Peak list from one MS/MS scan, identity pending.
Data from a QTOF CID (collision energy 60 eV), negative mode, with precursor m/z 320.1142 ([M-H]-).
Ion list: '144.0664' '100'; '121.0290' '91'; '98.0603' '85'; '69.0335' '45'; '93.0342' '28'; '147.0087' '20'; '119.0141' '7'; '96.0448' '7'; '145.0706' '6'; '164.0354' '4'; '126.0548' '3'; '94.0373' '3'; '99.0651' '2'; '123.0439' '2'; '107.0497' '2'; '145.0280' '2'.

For [M-H]- the neutral molecule weighs 320.1142 + 1.0073 = 321.1215.
Taking C16H19NO6 from the 46 candidates at 10 ppm (+0.7 ppm error, RDBE 8).
Candidate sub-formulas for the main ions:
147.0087 C8H3O3-, loss of C8H15NO3
144.0664 C6H10NO3-, loss of C10H8O3
121.0290 C7H5O2-, loss of C9H13NO4
119.0141 C7H3O2-, loss of C9H15NO4
98.0603 C5H8NO-, loss of C11H10O5
93.0342 C6H5O-, loss of C10H13NO5
69.0335 C4H5O-, loss of C12H13NO5
The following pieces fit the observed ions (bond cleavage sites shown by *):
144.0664 *N1CCC(O)(C(=O)O)CC1
98.0603 *N1CCC(*)(O)CC1
Identified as 1-[2-(2,3-dihydro-1,4-benzodioxin-6-yl)acetyl]-4-hydroxypiperidine-4-carboxylic acid (C16H19NO6); SMILES: O=C(Cc1ccc2c(c1)OCCO2)N1CCC(O)(C(=O)O)CC1
